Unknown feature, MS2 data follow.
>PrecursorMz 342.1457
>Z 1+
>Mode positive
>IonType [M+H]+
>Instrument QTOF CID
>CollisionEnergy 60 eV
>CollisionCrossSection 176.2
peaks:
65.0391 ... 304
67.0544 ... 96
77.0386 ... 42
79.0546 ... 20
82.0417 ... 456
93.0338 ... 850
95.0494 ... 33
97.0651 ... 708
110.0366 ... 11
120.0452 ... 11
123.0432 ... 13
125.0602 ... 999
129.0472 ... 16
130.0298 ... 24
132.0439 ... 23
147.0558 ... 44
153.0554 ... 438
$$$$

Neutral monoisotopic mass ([M+H]+): 342.1457 - 1.0073 = 341.1384 Da
Accurate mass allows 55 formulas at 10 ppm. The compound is C18H19N3O4 (+2.5 ppm, 11 rings plus double bonds).
Annotated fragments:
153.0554 C8H9O3+, loss of C10H11N3O
125.0602 C7H9O2+, loss of C11H11N3O2
97.0651 C6H9O+, loss of C12H11N3O3
93.0338 C6H5O+, loss of C12H15N3O3
65.0391 C5H5+, loss of C13H15N3O4
Substructures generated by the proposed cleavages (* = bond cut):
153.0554 *Cc1cc(C)c(C(=O)OC)o1
125.0602 *Cc1cc(C)c(C(*)=O)o1
97.0651 *Cc1cc(C)c(*)o1
93.0338 *Cc1cc(C)c(*)o1
Structure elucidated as CN(Cc1nc2ccccc2c(=O)[nH]1)Cc1cc(C)c(C(=O)OC)o1; its formula is C18H19N3O4.
